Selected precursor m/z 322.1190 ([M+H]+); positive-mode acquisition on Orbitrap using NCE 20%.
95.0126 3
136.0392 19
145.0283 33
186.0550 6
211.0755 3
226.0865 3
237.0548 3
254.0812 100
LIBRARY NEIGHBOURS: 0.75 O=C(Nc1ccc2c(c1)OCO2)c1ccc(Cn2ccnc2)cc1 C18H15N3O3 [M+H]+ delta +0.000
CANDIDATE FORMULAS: C18H15N3O3 (+1.2 ppm), C12H21Cl2N5O (-1.8 ppm), C9H21ClFN3O6 (+4.5 ppm), C8H22ClFN5O3P (-4.9 ppm); 24 CHNOPSFCl formulas within 5 ppm
FORMULA: C18H15N3O3
FRAGMENTS: 254.0812 C15H12NO3+; 186.0550 C11H8NO2+; 145.0283 C9H5O2+; 136.0392 C7H6NO2+
GROUPS: amide; benzene ring; furan; pyrazole
SMILES: C(=O)(NCC(c1ccco1)n1cccn1)c1cc2ccccc2o1
